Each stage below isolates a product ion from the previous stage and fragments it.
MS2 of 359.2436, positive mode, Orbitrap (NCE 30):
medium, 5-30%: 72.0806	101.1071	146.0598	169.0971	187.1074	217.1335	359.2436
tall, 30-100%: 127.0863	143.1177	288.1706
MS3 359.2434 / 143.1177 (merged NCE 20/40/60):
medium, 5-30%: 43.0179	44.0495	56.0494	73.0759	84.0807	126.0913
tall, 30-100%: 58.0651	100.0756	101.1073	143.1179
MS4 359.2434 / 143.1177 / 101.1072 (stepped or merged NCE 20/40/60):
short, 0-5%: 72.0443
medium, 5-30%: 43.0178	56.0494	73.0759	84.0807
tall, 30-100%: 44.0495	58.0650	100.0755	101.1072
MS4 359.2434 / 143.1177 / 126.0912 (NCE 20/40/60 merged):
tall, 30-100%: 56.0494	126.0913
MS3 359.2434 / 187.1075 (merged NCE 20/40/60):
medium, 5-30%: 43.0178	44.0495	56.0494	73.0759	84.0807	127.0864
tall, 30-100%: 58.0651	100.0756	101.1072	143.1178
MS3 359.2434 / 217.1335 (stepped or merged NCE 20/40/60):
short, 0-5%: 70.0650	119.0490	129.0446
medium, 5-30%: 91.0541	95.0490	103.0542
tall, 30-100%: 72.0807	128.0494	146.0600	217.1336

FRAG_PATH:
C20H31N4O2+, minus C13H16N2O gives C7H15N2O+, minus C2H2O gives C5H13N2+
C20H31N4O2+, minus C13H16N2O gives C7H15N2O+, minus H3N gives C7H12NO+
C20H31N4O2+, minus C7H14N2O gives C13H17N2O+
adduct	[M+H]+
formula	C20H30N4O2
smiles	CC(=O)N1CCCN(C(=O)NCC(c2ccccc2)N2CCCC2)CC1
